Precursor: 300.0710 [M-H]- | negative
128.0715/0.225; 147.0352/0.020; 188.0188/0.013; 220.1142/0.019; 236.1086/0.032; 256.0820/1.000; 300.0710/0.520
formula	C13H16FNO4S
fragments	256.0820 C12H15FNO2S-; 128.0715 C6H10NO2-
smiles	O=C(O)C1CCCN(S(=O)(=O)Cc2cccc(F)c2)C1
instrument	Bruker timsTOF Pro 2
collision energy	20 eV
ccs	160.6
